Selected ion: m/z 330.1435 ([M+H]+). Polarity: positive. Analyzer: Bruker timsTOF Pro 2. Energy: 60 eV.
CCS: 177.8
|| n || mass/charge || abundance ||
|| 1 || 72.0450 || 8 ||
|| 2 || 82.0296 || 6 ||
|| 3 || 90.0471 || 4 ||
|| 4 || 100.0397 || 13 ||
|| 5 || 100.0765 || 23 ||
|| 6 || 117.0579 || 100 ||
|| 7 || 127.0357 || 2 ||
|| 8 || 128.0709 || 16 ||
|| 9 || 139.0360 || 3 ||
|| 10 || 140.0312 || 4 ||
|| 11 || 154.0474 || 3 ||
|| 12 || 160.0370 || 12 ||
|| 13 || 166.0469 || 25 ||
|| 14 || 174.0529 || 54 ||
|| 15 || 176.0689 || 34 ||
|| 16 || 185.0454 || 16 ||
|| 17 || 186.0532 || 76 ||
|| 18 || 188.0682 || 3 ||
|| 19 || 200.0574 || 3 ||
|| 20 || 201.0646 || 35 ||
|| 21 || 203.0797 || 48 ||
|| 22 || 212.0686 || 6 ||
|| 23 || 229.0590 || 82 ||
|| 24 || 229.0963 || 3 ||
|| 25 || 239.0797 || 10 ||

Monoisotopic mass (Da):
329.1351
Assigned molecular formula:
C15H18F3N3O2
Structure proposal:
CCNC(=O)CCC(=O)N1CCc2ncc(C(F)(F)F)cc2C1
